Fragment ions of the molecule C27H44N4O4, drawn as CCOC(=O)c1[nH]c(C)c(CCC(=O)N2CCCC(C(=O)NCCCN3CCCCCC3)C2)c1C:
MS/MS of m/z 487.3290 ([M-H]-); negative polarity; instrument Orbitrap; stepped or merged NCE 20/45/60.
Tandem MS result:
strong (>30%): 266.2237
medium (5-30%): 44.9977 197.1656 220.0977 308.2348 487.3286
weak (<5%): 58.0292 166.0875 237.1957
